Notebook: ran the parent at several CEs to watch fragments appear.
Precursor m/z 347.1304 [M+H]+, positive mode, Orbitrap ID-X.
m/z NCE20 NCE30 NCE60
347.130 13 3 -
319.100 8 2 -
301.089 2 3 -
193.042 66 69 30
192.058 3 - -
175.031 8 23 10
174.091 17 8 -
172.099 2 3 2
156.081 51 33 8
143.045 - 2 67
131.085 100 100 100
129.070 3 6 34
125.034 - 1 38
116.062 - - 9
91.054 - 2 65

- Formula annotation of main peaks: 131.085 C10H11+; 129.070 C10H9+; 91.054 C7H7+
- Empirical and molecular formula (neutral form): C17H16F2N4O2
- Annotation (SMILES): Cn1nc(-c2nc(C3CCCc4ccccc43)no2)cc1OC(F)F
